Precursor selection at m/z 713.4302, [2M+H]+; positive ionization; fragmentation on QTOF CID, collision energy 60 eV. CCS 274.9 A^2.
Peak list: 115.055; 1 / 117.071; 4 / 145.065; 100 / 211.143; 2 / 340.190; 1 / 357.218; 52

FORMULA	C21H28N2O3
FRAGMENTS	357.218 C21H29N2O3+; 145.065 C10H9O+; 117.071 C9H9+
SMILES	NC(=O)C1CCOC1CC1CCN(C(=O)c2cccc3c2CCC3)CC1
